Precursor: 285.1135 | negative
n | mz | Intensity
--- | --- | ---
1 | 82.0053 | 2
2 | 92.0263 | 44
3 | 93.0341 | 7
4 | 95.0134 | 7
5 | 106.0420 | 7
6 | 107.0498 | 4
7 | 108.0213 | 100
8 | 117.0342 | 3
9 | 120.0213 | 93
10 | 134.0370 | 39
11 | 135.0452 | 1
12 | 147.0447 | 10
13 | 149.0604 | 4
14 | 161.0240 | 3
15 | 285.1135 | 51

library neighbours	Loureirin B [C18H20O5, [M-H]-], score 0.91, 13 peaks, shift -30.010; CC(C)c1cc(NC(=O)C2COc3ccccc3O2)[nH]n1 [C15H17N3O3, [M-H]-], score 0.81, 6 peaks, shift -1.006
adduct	[M-H]-
formula	C17H18O4
precursor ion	C17H17O4-
smiles	COc1cccc(OC)c1CCC(=O)c1ccc(O)cc1
name	Cochinchinenin A
instrument	Orbitrap ID-X
collision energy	NCE 45%
